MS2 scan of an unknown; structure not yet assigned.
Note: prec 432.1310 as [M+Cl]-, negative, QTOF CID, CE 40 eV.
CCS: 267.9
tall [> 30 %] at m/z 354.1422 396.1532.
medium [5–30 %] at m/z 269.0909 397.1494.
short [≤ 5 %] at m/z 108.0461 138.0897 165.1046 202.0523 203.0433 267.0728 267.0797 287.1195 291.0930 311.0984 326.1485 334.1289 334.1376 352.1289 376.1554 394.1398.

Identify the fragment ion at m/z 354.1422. C17H19F3N3O2-. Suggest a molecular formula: C19H22F3N3O3. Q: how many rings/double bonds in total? 9. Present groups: amide; benzene ring; piperidine; trifluoromethyl. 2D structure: CC(=O)Nc1cc(C(=O)N2CCC(NC(=O)C3CC3)CC2)cc(C(F)(F)F)c1.
